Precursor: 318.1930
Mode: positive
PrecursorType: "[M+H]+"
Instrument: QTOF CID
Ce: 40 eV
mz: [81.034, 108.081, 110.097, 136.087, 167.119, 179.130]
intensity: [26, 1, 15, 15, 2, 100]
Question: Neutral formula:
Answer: C16H23N5O2
Question: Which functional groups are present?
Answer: amide; tertiary amine; piperidine; furan
Question: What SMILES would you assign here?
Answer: CN(Cc1ccco1)C(=O)CN1CCCC(Cn2cncn2)C1
